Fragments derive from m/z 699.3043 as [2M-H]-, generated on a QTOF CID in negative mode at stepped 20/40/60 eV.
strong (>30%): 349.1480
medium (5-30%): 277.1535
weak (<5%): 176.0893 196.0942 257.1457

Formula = C17H20F2N4O2
Precursor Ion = C34H39F4N8O4-
Fragments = 349.1480 C17H19F2N4O2-; 196.0942 C11H12F2N-
Name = 2-(4-{2-[4-(2,3-difluorophenyl)piperidin-1-yl]ethyl}-1H-1,2,3-triazol-1-yl)acetic acid
Smiles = O=C(O)Cn1cc(CCN2CCC(c3cccc(F)c3F)CC2)nn1
